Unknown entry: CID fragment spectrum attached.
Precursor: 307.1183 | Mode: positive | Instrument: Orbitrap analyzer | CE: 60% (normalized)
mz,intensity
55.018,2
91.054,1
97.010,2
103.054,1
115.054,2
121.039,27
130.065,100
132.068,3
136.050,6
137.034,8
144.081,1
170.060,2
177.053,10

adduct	[M+H]+
formula	C17H14N4O2
smiles	O=c1ccc(-c2noc(CCc3c[nH]c4ccccc34)n2)c[nH]1
name	5-{5-[2-(1H-INDOL-3-YL)ETHYL]-1,2,4-OXADIAZOL-3-YL}-1,2-DIHYDROPYRIDIN-2-ONE
